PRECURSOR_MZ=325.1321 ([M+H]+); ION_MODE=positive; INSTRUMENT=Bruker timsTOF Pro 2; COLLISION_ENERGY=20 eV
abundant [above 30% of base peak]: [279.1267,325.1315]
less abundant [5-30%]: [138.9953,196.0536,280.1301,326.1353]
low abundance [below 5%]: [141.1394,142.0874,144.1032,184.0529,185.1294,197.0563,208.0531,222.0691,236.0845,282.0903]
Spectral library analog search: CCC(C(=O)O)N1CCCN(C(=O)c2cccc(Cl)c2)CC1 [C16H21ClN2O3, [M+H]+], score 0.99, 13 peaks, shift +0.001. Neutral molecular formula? C16H21ClN2O3. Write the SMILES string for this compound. CCC(C(=O)O)N1CCCN(C(=O)c2ccccc2Cl)CC1.
